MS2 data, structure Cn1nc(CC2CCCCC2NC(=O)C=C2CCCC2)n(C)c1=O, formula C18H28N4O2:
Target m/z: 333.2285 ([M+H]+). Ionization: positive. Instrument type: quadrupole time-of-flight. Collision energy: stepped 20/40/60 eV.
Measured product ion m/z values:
{77.039, 4}; {79.055, 17}; {81.070, 32}; {109.066, 100}; {126.067, 23}; {208.146, 54}; {225.172, 76}; {251.151, 3}; {333.229, 70}.
